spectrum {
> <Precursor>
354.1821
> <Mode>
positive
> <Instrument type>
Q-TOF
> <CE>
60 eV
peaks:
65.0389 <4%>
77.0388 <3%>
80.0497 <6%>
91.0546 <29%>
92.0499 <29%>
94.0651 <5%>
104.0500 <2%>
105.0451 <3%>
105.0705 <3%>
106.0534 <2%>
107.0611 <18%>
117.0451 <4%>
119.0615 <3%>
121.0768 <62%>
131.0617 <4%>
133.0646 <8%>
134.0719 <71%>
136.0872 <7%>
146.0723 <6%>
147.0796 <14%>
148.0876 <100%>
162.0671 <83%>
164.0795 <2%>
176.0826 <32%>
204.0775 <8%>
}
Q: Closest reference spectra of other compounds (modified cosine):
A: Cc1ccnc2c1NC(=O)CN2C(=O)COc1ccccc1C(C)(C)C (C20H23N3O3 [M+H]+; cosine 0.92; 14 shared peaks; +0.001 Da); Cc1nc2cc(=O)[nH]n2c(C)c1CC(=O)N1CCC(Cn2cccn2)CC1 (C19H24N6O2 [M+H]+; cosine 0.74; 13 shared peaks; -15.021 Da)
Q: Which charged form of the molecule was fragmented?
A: [M+H]+
Q: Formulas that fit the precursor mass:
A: C20H23N3O3 (+2.5 ppm), C16H29ClFNO4 (-5.9 ppm), C15H23F4N3O2 (+6.2 ppm); 45 CHNOPSFCl formulas within 10 ppm
Q: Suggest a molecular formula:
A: C20H23N3O3
Q: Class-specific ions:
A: 91.0546 = benzyl/tropylium
Q: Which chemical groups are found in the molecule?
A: amide; lactam; benzene ring; pyridine
Q: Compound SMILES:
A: CCC(C)c1ccccc1OCC(=O)N1CC(=O)Nc2c(C)ccnc21
